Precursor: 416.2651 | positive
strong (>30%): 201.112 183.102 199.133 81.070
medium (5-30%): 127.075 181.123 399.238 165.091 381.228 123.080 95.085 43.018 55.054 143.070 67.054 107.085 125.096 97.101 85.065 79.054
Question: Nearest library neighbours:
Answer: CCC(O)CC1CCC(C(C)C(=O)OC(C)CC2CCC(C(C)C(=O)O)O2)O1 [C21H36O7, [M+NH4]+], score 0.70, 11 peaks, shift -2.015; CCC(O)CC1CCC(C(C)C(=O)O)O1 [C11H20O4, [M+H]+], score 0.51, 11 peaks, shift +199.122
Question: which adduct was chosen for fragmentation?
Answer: [M+NH4]+
Question: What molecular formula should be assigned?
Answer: C21H34O7
Question: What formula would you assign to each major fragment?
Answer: 399.238 C21H35O7+; 201.112 C10H17O4+; 199.133 C11H19O3+; 183.102 C10H15O3+; 181.123 C11H17O2+; 165.091 C10H13O2+; 127.075 C7H11O2+; 81.070 C6H9+
Question: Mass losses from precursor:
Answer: H3N (ammonia from the adduct) to 399.238
Question: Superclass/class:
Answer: Carboxylic acids and derivatives / Dicarboxylic acids and derivatives
Question: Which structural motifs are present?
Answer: carboxylic acid, ester, ketone
Question: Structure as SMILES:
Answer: CCC(CC1CCC(C(C)C(=O)O)O1)OC(=O)C(C)C1CCC(CC(C)=O)O1
Question: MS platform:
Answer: Orbitrap ID-X
Question: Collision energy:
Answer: stepped or merged NCE 15/20/60
